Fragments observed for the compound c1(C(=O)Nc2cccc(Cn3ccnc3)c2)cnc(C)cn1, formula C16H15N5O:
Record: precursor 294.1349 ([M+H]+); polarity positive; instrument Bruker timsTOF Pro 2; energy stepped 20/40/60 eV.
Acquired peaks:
77.039:3[C6H5+] 93.045:15[C5H5N2+] 130.066:5 132.045:10[C8H6NO+] 198.103:3[C12H12N3+] 199.087:5 208.088:3[C13H10N3+] 211.074:3[C12H9N3O+] 224.083:4[C13H10N3O+] 226.098:100[C13H12N3O+] 294.136:30[C16H16N5O+]
CCS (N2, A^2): 175.7
